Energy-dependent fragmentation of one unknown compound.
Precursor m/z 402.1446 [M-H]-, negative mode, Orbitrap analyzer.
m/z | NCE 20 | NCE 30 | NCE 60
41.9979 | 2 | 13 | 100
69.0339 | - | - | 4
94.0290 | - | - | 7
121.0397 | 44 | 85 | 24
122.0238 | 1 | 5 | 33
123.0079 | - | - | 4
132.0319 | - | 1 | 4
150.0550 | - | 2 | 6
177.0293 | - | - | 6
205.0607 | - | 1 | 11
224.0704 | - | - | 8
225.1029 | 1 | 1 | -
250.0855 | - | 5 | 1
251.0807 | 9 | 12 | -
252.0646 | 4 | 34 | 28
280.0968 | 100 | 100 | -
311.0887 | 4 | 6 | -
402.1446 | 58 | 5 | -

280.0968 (C17H14NO3-) is most intense at low collision energy but is overtaken by 41.9979 (CNO-) at high collision energy.
Give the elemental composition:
C23H21N3O4
Which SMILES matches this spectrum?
O=C(NC(Cc1ccccc1)C(=O)Nc1ccc2c(c1)OCCO2)c1cccnc1
